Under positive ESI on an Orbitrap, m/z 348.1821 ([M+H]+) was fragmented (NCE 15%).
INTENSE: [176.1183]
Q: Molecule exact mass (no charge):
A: 347.1746
Q: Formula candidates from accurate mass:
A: C20H21N5O (+0.6 ppm), C9H26FN7O4S (-0.8 ppm), C17H30FNOS2 (-1.3 ppm), C18H26N3O2P (-4.1 ppm); 20 CHNOPSFCl formulas within 5 ppm
Q: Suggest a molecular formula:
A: C20H21N5O
Q: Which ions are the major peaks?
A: 176.1183 C10H14N3+
Q: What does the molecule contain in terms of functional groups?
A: benzene ring, piperidine, pyrimidine
Q: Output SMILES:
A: c1ccc(-c2cc(OCC3CCN(c4cnccn4)CC3)ncn2)cc1
